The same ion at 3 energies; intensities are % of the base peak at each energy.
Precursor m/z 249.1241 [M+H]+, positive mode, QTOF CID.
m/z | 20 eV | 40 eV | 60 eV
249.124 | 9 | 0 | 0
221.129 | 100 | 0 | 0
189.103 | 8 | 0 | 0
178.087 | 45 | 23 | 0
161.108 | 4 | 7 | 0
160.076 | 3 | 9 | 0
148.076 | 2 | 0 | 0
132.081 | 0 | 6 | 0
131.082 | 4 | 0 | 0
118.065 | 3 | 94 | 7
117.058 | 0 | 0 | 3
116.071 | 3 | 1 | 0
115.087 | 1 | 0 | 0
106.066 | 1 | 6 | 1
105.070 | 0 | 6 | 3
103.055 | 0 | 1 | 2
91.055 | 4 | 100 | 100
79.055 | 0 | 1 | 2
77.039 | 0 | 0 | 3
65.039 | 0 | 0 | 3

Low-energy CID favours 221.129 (C12H17N2O2+), whereas high-energy CID favours 91.055 (C7H7+).
formula	C13H16N2O3
smiles	O=C(O)CCN1CCNC(=O)C1c1ccccc1
